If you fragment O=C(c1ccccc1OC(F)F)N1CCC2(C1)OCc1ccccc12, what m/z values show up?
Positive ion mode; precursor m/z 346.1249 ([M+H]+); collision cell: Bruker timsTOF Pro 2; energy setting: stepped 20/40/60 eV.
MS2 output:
91.055 (9), 95.030 (42), 103.055 (12), 121.029 (12), 123.025 (44), 123.061 (7), 131.086 (17), 150.072 (15), 171.026 (83), 178.067 (29), 206.098 (31), 298.088 (7), 326.119 (100), 346.126 (39)
